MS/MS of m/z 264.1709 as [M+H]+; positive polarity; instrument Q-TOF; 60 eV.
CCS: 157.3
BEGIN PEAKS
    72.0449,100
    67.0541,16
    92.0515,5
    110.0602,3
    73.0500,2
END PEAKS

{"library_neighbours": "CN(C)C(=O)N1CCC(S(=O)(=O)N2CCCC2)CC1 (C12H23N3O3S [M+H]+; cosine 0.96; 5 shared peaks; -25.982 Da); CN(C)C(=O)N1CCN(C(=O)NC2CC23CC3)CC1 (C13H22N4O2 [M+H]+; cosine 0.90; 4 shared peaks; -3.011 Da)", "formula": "C14H21N3O2", "smiles": "Cc1ccc(OC2CCN(C(=O)N(C)C)CC2)nc1"}
